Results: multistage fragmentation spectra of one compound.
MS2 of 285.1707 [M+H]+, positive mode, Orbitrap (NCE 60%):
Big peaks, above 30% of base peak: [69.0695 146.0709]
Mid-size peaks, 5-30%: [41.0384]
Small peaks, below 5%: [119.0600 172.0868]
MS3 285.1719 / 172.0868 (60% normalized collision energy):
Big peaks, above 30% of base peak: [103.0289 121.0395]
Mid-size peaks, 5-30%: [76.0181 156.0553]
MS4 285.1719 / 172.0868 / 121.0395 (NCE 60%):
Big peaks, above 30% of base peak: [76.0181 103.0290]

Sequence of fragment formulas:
C16H21N4O+, minus C6H11NO gives C10H10N3+
- Formula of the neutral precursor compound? C16H20N4O
- Resolved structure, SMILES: N#Cc1cccc(N2CCN(C(=O)C3CCCC3)CC2)n1
- State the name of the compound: 6-(4-cyclopentanecarbonylpiperazin-1-yl)pyridine-2-carbonitrile
